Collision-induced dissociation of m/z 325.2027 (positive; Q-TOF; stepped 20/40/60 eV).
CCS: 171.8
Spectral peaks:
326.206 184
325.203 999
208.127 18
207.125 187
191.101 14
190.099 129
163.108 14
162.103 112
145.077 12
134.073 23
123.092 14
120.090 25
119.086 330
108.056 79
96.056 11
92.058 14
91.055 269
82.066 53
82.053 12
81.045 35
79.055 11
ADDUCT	[M+H]+
FRAGMENTS	207.125 C10H15N4O+; 190.099 C10H12N3O+; 162.103 C9H12N3+; 119.086 C9H11+; 108.056 C5H6N3+
FORMULA	C19H24N4O
SMILES	c1ccc(C(C)(C)NC(=O)C2CCN(c3cnccn3)CC2)cc1
